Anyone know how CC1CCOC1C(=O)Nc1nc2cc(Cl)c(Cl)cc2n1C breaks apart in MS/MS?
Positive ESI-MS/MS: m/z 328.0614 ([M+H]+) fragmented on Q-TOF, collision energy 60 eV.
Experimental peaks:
intense [30-100%]: 200.9860, 207.0195, 181.0403, 180.0325 [C8H7ClN3+], 216.0094 [C8H8Cl2N3+], 85.0651 [C5H9O+], 226.9646, 241.9883 [C9H6Cl2N3O+]
moderate [5-30%]: 152.0137, 153.0215, 164.0012 [C7H3ClN3+], 172.0504 [C9H6N3O+], 166.0177, 199.9900, 178.0173 [C8H5ClN3+], 206.0120 [C9H5ClN3O+]
Collision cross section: 174.5
